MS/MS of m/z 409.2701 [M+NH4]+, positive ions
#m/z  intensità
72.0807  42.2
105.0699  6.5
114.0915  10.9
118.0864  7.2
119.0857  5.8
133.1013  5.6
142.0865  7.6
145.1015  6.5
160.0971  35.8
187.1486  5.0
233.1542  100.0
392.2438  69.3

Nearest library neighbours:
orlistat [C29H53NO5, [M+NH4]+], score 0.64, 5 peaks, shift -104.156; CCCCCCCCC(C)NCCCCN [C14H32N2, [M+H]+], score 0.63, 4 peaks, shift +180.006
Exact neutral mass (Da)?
391.2359
Write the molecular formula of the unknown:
C22H33NO5
Precursor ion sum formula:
C22H37N2O5+
Fragment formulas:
392.2438 C22H34NO5+, 233.1542 C15H21O2+, 160.0971 C7H14NO3+, 114.0915 C6H12NO+, 72.0807 C4H10N+
To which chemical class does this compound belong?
Organoheterocyclic compounds / Naphthofurans
Predicted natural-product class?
Terpenoids; Sesquiterpenoids; Drimane sesquiterpenoids
Identify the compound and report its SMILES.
CC(=O)NC(C(=O)OC1CCC(C)(C)C2CCC3=C(COC3=O)C12C)C(C)C
Compound:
Purpuride
Where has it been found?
Penicillium purpurogenum
Instrument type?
Orbitrap ID-X
CE:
merged NCE 15/20/60
